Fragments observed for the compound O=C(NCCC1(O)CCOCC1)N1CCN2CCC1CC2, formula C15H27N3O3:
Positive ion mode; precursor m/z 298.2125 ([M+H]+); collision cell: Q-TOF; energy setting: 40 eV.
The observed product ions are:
72.081 704
81.070 28
82.065 286
84.081 999
93.070 32
98.097 148
99.055 21
99.092 72
126.056 38
127.123 484
153.102 137
154.087 26
298.214 65
